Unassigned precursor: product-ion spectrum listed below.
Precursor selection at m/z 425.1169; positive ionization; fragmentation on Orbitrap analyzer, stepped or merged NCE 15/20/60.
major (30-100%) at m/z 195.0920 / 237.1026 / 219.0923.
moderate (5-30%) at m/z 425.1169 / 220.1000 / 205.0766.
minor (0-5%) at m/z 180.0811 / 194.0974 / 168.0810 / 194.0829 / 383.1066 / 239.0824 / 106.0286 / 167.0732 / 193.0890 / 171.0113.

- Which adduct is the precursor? [M+H]+
- Chemical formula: C22H20N2O5S
- What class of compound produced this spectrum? Sulfanilides
- Suggested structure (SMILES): c1cc(S(=O)(=O)N(C(C)=O)c2ccccc2C=Cc2cc[n+]([O-])cc2)ccc1OC
